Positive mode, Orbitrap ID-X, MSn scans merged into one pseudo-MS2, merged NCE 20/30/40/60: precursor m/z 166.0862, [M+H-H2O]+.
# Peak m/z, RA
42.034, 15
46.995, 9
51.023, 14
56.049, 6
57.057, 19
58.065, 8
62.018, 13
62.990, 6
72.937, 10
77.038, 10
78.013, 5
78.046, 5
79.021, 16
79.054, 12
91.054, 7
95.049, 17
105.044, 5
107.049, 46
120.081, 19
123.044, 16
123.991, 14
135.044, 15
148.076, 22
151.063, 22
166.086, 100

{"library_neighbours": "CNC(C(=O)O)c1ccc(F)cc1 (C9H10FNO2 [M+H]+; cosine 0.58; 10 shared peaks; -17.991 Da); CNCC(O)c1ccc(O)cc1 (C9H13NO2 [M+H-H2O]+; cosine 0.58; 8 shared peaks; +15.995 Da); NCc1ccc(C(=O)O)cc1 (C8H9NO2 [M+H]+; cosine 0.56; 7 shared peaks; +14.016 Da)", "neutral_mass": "183.0895", "formula": "C9H13NO3", "precursor_ion": "C9H12NO2+", "fragments": "151.063 C8H9NO2+; 148.076 C9H10NO+; 107.049 C7H7O+", "class": "Benzenoids / Phenols", "np_class": "Alkaloids / Tyrosine alkaloids", "smiles": "CNCC(O)c1ccc(O)c(O)c1", "name": "DL-Adrenaline"}
